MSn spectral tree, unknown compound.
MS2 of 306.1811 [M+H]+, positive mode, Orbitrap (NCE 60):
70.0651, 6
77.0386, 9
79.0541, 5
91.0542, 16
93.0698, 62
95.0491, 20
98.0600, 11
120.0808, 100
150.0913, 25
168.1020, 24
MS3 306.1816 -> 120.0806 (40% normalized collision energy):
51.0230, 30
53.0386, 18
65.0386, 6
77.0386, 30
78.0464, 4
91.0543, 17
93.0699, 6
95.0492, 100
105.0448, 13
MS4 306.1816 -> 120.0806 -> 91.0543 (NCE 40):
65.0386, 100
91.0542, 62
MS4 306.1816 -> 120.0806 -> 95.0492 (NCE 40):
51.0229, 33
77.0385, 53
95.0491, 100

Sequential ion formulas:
C16H24N3O3+ -(C8H14N2O3)-> C8H10N+ -(CH3N)-> C7H7+
FORMULA	C16H23N3O3
SMILES	CN1CC(C(=O)N(C)Cc2ncc(C)c(OC)c2C)CC1=O
